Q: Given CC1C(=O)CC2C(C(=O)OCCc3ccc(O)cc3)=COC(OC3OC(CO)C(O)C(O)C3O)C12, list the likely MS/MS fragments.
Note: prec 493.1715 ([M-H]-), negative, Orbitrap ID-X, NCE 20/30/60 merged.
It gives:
59.0133 90
68.9977 71
71.0133 50
87.0082 751
89.0239 32
113.0239 52
121.0653 70
123.0446 230
149.0600 189
167.0706 162
193.0499 61
207.0654 197
211.0605 99
331.1185 999
373.1130 61
493.1718 43
